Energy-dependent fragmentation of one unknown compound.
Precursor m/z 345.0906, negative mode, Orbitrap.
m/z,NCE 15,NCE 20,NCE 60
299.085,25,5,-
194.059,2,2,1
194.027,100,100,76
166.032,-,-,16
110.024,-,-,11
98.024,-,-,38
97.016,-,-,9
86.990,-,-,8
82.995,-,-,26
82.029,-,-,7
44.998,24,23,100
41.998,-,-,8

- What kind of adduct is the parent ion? [M+HCOO]-
- Assign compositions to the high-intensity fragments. 299.085 C16H15N2O2S-, 194.027 C9H8NO2S-, 166.032 C8H8NOS-, 110.024 C5H4NO2-, 98.024 C4H4NO2-, 82.995 C4H3S-
- From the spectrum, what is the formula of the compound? C16H16N2O2S
- What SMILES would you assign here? O=C(NCc1cccs1)C1CC(=O)N(c2ccccc2)C1
